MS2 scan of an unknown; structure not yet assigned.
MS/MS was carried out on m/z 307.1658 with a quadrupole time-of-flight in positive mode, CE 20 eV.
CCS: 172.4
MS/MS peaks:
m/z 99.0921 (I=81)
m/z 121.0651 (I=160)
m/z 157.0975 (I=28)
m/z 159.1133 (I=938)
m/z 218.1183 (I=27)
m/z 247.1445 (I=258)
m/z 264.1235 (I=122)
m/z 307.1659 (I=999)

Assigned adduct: [M+H]+. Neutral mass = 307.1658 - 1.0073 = 306.1585 Da.
How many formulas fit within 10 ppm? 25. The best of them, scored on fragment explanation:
C16H22N2O4 +1.8 ppm, 100%
C10H23N6O3P +5.2 ppm, 92%
C9H19FN8O3 +6.9 ppm, 92%
Note: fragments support C16H22N2O4 best. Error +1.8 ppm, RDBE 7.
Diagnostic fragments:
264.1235 C14H18NO4+, loss of C2H5N
247.1445 C14H19N2O2+, loss of acetic acid (C2H4O2)
159.1133 C7H15N2O2+, loss of C9H8O2
121.0651 C8H9O+, loss of C8H14N2O3; methoxybenzyl
99.0921 C5H11N2+, loss of C11H12O4
Parts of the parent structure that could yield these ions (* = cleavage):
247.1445 *CN1CCN(C(=O)Cc2ccc(OC)cc2)CC1
159.1133 *N1CCN(CCC(=O)O)CC1
121.0651 *Cc1ccc(OC)cc1
99.0921 *CN1CCN(*)CC1
It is 3-{4-[2-(4-methoxyphenyl)acetyl]piperazin-1-yl}propanoic acid, C16H22N2O4; SMILES string COc1ccc(CC(=O)N2CCN(CCC(=O)O)CC2)cc1.
